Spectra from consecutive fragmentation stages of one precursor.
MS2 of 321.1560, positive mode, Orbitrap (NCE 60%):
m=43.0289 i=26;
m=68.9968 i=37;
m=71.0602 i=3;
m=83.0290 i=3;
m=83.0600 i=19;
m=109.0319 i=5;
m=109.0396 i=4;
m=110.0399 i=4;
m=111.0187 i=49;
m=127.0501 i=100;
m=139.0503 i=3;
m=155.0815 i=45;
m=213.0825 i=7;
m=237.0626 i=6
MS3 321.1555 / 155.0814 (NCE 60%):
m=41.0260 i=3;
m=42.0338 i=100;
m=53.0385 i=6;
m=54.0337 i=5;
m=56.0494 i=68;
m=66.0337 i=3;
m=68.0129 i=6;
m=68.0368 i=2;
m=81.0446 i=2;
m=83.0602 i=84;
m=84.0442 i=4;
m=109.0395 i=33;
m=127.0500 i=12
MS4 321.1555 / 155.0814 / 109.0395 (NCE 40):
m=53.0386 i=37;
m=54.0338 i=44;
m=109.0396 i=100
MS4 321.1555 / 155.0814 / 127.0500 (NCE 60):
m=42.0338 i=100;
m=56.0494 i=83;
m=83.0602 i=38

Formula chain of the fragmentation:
C15H21N4O4+, minus C8H10N2O2 gives C7H11N2O2+, minus C2H6O gives C5H5N2O+
C15H21N4O4+, minus C8H10N2O2 gives C7H11N2O2+, minus C2H4 gives C5H7N2O2+
1. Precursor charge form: [M+H]+
2. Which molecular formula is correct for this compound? C15H20N4O4
3. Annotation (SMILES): CCOC(=O)c1cnn(-c2nc(OCC)cc(OCC)n2)c1C
